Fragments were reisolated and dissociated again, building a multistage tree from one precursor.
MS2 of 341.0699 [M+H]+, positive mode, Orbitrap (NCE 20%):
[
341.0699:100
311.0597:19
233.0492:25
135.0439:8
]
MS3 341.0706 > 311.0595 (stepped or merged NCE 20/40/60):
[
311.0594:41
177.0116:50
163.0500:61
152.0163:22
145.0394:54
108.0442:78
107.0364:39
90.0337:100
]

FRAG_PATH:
C16H13N4O3S+ -(CH2O)-> C15H11N4O2S+
{"formula": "C16H12N4O3S", "smiles": "Cc1occc1-c1nnc2sc(C3COc4ccccc4O3)nn12", "name": "6-(2,3-dihydro-1,4-benzodioxin-2-yl)-3-(2-methyl-3-furyl)[1,2,4]triazolo[3,4-b][1,3,4]thiadiazole"}
